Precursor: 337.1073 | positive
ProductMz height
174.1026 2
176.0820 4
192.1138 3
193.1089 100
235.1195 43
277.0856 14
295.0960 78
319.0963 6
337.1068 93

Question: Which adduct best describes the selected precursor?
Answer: [M+H]+
Question: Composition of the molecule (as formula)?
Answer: C15H17ClN4O3
Question: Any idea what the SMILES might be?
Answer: CC(=O)Nc1c[nH]nc1C1CCCN(C(=O)c2ccc(Cl)o2)C1
Question: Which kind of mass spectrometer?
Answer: Bruker timsTOF Pro 2
Question: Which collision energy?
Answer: 20 eV
Question: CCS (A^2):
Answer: 174.5
